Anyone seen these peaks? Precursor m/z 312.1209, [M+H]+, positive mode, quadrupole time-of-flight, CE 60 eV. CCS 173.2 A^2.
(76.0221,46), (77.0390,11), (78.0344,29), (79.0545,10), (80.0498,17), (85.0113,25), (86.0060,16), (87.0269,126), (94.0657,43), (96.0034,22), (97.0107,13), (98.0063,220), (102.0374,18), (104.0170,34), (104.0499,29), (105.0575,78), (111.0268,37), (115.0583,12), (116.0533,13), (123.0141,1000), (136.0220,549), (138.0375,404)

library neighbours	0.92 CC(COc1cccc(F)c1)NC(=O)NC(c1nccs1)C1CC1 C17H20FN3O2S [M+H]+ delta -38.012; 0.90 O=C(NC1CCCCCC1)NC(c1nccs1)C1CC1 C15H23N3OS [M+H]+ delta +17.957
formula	C14H21N3OS2
fragments	138.0375 C7H8NS+, 136.0220 C7H6NS+, 123.0141 C6H5NS+
smiles	CC1SCCN(C(=O)NC(c2nccs2)C2CC2)C1C
